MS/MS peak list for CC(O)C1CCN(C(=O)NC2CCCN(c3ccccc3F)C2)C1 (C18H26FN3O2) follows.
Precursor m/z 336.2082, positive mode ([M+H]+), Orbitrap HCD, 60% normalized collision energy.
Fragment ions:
"mz","Intensity","Ion"
"55.054","6","C4H7+"
"56.049","6","C3H6N+"
"67.054","5","C5H7+"
"69.070","8","C5H9+"
"81.070","5","C6H9+"
"98.096","25","C6H12N+"
"116.107","7","C6H14NO+"
"122.040","21","C7H5FN+"
"124.056","8","C7H7FN+"
"136.056","9","C8H7FN+"
"150.071","27","C9H9FN+"
"176.087","6","C11H11FN+"
"178.103","100","C11H13FN+"
